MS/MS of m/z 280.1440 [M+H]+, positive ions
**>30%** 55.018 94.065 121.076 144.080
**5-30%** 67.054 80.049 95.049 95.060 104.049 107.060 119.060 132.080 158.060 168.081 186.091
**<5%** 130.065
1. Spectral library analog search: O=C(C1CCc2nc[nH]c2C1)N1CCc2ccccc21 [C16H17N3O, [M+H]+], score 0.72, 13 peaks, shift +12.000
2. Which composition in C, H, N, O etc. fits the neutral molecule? C17H17N3O
3. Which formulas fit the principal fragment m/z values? 186.091 C12H12NO+, 158.060 C10H8NO+, 144.080 C10H10N+, 121.076 C7H9N2+, 104.049 C7H6N+, 95.060 C5H7N2+, 94.065 C6H8N+, 55.018 C3H3O+
4. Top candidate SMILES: c12[nH]cnc1CCC(C(=O)c1cn(C)c3ccccc13)C2
5. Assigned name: Ramosetron
6. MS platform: Orbitrap ID-X
7. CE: NCE 60
